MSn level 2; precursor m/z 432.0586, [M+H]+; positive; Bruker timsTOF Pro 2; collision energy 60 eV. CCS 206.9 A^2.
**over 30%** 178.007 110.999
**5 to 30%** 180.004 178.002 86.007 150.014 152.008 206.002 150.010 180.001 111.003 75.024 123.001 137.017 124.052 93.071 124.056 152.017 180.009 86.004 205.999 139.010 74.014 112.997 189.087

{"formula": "C20H15ClFN3O3S", "smiles": "o1nc(-c2cccc(Cl)c2)cc1C(=O)N1CSCC1C(=O)Nc1cccc(F)c1"}
